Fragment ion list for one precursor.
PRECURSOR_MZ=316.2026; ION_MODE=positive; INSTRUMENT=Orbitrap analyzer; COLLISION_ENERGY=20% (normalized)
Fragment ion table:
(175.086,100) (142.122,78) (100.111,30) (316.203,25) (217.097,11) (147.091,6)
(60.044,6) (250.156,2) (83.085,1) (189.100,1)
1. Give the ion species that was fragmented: [M+H]+
2. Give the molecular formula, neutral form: C18H25N3O2
3. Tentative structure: Cc1cc2c(cc1C)NC(CC(=O)NC1CCCCC1)C(=O)N2
